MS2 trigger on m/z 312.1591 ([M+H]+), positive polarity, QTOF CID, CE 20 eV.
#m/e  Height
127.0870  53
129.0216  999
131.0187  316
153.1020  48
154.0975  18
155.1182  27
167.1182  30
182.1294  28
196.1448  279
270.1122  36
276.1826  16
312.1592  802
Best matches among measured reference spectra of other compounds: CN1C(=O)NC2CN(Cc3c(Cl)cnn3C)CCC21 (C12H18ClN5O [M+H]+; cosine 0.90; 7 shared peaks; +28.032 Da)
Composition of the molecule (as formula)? C14H22ClN5O
Identify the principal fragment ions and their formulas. 270.1122 C11H17ClN5O+; 196.1448 C10H18N3O+; 167.1182 C9H15N2O+; 153.1020 C8H13N2O+; 129.0216 C5H6ClN2+; 127.0870 C6H11N2O+
Which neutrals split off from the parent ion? C3H6 (propene) to 270.1122
RDB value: 6
What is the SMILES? C(c1c(Cl)cnn1C)N1CCC2C(C1)NC(=O)N2C(C)C
